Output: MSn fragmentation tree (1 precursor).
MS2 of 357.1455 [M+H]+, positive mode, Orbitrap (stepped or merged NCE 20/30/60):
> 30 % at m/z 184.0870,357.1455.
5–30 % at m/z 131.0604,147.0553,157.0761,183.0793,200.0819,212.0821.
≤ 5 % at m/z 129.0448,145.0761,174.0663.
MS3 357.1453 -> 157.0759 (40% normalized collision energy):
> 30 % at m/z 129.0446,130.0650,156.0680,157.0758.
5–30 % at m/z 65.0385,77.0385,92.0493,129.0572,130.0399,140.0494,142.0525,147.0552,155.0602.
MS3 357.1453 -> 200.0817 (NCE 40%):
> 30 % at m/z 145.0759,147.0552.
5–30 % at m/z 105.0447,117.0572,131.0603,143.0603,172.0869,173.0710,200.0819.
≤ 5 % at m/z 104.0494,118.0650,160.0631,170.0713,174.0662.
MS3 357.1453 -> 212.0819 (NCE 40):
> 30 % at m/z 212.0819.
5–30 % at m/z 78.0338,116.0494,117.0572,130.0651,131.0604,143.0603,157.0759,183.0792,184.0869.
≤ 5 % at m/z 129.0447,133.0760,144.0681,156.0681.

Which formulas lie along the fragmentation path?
C20H17N6O+ -(C10H8N4O)-> C10H9N2+
C20H17N6O+ -(C9H7N3)-> C11H10N3O+
C20H17N6O+ -(C8H7N3)-> C12H10N3O+
Question: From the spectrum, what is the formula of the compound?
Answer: C20H16N6O
Question: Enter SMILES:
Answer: n1cc(N2CC(n3nc(-c4ccncc4)ccc3=O)C2)nc2ccccc12
